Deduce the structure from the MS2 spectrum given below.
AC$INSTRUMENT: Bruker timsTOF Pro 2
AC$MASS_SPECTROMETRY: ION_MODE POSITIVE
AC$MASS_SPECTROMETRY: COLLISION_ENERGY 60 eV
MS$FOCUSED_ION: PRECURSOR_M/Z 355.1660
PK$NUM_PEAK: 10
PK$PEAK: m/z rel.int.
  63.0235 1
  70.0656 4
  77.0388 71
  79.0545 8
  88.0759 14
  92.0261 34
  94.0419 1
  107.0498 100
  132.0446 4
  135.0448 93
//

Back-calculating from [M+H]+, 355.1660 - 1.0073 yields a neutral mass of 354.1587 Da.
For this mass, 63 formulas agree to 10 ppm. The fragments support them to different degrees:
C13H22N8O2S +0.2 ppm, 100%
C17H23FN2O5 -1.1 ppm, 100%
C20H22N2O4 +2.2 ppm, 100%
Result: C20H22N2O4 (+2.2 ppm, RDBE 11). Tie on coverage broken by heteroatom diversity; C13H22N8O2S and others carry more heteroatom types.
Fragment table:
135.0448 C8H7O2+, loss of C12H16N2O2; methylenedioxybenzyl or methoxybenzoyl
107.0498 C7H7O+, loss of C13H16N2O3
92.0261 C6H4O+, loss of C14H19N2O3
88.0759 C4H10NO+, loss of C16H13NO3
79.0545 C6H7+, loss of C14H16N2O4
77.0388 C6H5+, loss of C14H18N2O4; phenyl
70.0656 C4H8N+, loss of C16H15NO4
Assigned: 3-methoxy-N-{4-[2-(morpholin-4-yl)-2-oxoethyl]phenyl}benzamide / C20H22N2O4 / COc1cccc(C(=O)Nc2ccc(CC(=O)N3CCOCC3)cc2)c1
